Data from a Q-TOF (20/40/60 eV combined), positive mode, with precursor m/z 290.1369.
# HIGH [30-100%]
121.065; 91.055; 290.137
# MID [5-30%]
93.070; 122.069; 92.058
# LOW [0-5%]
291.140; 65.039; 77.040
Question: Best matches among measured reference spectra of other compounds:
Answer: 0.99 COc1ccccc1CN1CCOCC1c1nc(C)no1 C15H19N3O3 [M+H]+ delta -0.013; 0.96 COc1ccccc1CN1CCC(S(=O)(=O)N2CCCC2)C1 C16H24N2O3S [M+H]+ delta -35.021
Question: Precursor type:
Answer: [M+H]+
Question: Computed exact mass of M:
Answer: 289.1290
Question: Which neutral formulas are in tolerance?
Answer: C11H19F4NO3 (-1.7 ppm), C14H18F3NO2 (+2.3 ppm), C11H20ClN5O2 (-3.2 ppm), C14H21F2NOS (-5.4 ppm), C11H22F3NO2S (-9.4 ppm); 22 CHNOPSFCl formulas within 10 ppm
Question: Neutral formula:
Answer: C14H18F3NO2
Question: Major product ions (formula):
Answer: 121.065 C8H9O+, 93.070 C7H9+, 91.055 C7H7+
Question: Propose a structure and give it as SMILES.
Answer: COc1ccccc1CN1CCC(O)(C(F)(F)F)CC1
